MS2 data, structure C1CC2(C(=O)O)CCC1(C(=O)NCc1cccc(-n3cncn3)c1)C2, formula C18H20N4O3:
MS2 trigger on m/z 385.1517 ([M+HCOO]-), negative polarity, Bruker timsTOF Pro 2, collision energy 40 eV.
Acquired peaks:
[339.1463:1.00](C18H19N4O3-)  [312.1345:0.09](C17H18N3O3-)  [295.1563:0.31](C17H19N4O-)  [268.1452:0.28]  [199.0634:0.05](C10H7N4O-)  [172.0515:0.04]  [144.0568:0.03](C8H6N3-)
